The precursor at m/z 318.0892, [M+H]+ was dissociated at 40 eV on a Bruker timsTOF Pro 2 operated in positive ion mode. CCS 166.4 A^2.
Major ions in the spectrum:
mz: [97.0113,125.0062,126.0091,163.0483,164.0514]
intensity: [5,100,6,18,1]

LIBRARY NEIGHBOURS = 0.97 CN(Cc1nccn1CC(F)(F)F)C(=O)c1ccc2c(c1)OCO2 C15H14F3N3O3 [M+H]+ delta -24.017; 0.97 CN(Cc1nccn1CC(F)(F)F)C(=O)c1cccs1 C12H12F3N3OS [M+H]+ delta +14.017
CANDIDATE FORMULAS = C13H14F3N3OS (+3.0 ppm), C11H16F4NO3P (+4.8 ppm), C13H20NO4PS (-9.9 ppm); 62 CHNOPSFCl formulas within 10 ppm
FORMULA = C13H14F3N3OS
FRAGMENTS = 163.0483 C6H6F3N2+, 125.0062 C6H5OS+
RDBE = 7
SMILES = Cc1ccsc1C(=O)N(C)Cc1nccn1CC(F)(F)F
NAME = N,3-dimethyl-N-{[1-(2,2,2-trifluoroethyl)-1H-imidazol-2-yl]methyl}thiophene-2-carboxamide
